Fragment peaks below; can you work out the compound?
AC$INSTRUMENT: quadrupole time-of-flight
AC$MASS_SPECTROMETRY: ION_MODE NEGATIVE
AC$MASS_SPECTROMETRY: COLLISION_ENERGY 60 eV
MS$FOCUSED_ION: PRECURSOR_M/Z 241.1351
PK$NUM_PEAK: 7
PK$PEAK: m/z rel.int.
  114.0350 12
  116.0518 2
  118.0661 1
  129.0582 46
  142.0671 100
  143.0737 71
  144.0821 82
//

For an [M-H]- ion, the uncharged species has mass 241.1351 + 1.0073 = 242.1424 Da.
With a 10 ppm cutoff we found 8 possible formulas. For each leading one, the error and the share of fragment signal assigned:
C15H18N2O +1.9 ppm, 100%
C12H19FN2O2 -2.8 ppm, 33%
C8H15FN8 +8.3 ppm, 96%
Fragment-based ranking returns C15H18N2O; error = +1.9 ppm, RDBE = 8.
Peak-by-peak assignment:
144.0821 C10H10N-, loss of C5H7NO
143.0737 C10H9N-, loss of C5H8NO
142.0671 C10H8N-, loss of C5H9NO
129.0582 C9H7N-, loss of C6H10NO
Spectrum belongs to N-(cyclopropylmethyl)-4,5-dimethyl-1H-indole-2-carboxamide (C15H18N2O); structure given as Cc1ccc2[nH]c(C(=O)NCC3CC3)cc2c1C.
